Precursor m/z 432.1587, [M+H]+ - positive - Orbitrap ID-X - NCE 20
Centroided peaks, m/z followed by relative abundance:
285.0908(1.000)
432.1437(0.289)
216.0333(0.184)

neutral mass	431.1515
formula	C21H25N3O5S
groups	ester, amide, sulfonamide, benzene ring, pyrrolidine
smiles	CCOC(=O)c1cc(S(=O)(=O)N2CCCC2C(=O)N2CCc3ccccc32)cn1C
name	ETHYL 4-{[2-(2,3-DIHYDRO-1H-INDOLE-1-CARBONYL)PYRROLIDIN-1-YL]SULFONYL}-1-METHYL-1H-PYRROLE-2-CARBOXYLATE
